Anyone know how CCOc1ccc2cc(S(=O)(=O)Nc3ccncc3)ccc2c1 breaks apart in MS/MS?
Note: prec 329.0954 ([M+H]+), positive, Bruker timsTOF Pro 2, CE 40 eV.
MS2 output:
94.0524;13 C5H6N2+
115.0543;9 C9H7+
131.0494;11
143.0493;54 C10H7O+
157.0070;12 C5H5N2O2S+
159.0444;30
171.0809;100 C12H11O+
187.0756;20
